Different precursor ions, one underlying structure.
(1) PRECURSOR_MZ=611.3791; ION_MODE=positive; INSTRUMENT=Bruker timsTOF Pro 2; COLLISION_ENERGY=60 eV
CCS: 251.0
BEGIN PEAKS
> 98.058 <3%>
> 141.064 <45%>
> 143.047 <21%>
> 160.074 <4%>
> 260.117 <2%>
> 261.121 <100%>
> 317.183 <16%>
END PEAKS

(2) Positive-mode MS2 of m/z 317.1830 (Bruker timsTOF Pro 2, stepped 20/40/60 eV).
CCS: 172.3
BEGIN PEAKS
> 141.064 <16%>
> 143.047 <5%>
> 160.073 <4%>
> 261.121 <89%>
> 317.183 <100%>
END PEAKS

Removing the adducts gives 294.1949 from 611.3791 as [2M+Na]+, 294.1938 from 317.1830 as [M+Na]+.
{"formula": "C16H26N2O3", "fragments": "from the [M+Na]+ precursor, 261.121 C12H18N2NaO3+; 160.073 C8H11NNaO+; 143.047 C8H8NaO+; 141.064 C4H10N2NaO2+", "smiles": "Cc1ccc(CNC(=O)NCCCO)c(OC(C)(C)C)c1"}
